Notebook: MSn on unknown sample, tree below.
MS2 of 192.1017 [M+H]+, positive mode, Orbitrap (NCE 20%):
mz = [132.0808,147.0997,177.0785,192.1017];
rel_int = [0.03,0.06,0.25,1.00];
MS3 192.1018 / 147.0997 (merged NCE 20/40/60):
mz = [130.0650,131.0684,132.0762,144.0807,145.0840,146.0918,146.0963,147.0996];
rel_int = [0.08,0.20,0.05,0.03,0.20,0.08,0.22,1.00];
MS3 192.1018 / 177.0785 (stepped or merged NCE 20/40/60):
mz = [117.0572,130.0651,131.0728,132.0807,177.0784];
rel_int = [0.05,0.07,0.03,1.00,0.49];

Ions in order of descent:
C11H14NO2+, minus CH3 gives C10H11NO2+
What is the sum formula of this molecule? C11H13NO2. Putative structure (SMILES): C1Cc2cc(CC(=O)O)ccc2N1C.
